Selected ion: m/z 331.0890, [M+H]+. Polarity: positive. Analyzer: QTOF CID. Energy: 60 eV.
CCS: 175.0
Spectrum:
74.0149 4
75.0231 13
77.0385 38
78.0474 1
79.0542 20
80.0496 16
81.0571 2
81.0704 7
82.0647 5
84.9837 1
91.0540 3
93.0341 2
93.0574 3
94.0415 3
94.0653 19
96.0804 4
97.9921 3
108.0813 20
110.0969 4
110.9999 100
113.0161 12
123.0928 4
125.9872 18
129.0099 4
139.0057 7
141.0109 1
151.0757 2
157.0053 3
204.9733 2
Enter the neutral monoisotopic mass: 330.0805. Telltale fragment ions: 77.0385 = phenyl. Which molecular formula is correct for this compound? C14H19ClN2O3S. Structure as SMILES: COc1ccc(Cl)cc1S(=O)(=O)N1CC2CCC(N)C2C1.
